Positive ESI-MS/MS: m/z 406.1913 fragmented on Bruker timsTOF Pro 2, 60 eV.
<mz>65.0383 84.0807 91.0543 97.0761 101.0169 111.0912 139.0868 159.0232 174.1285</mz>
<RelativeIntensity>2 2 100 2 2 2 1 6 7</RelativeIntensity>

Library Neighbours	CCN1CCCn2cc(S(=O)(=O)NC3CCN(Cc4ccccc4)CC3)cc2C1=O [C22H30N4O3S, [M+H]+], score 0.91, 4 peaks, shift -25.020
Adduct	[M+H]+
Neutral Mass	405.1835
Formula	C19H27N5O3S
Fragments	174.1285 C12H16N+; 91.0543 C7H7+
Smiles	Cc1nc(S(=O)(=O)NCC(=O)NC2CCCN(Cc3ccccc3)C2)cn1C
Name	N-(1-benzylpiperidin-3-yl)-2-(1,2-dimethyl-1H-imidazole-4-sulfonamido)acetamide
